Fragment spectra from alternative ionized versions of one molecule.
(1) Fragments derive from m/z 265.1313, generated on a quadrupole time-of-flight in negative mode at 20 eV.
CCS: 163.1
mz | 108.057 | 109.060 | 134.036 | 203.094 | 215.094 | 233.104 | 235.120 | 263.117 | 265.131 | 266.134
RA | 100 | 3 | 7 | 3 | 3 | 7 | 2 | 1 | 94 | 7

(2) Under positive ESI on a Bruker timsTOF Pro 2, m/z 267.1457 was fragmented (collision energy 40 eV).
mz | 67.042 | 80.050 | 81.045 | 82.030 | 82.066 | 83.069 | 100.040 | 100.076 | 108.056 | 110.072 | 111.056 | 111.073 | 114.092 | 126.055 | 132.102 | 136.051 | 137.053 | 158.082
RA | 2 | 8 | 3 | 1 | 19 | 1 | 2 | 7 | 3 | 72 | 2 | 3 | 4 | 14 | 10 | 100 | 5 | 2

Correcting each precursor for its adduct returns 266.1386 from 265.1313 as [M-H]-; 266.1384 from 267.1457 as [M+H]+.
FORMULA: C12H18N4O3
FRAGMENTS: from the [M-H]- precursor, 233.104 C11H13N4O2-; 215.094 C11H11N4O-; 203.094 C10H11N4O-; 134.036 C6H4N3O-; 108.057 C5H6N3-
SMILES: COC1CC(CO)N(C(=O)Nc2ccnnc2C)C1
